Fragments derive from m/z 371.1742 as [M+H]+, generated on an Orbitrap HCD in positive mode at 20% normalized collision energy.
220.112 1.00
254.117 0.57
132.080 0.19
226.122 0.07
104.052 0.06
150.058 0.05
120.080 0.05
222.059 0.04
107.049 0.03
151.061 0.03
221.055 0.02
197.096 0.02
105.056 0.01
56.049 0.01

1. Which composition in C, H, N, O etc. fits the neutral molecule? C24H22N2O2
2. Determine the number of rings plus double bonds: 15
3. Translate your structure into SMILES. O=C(COc1ccccc1)NCC(c1ccccc1)c1c[nH]c2ccccc12
4. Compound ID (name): N-[2-(1H-indol-3-yl)-2-phenylethyl]-2-phenoxyacetamide
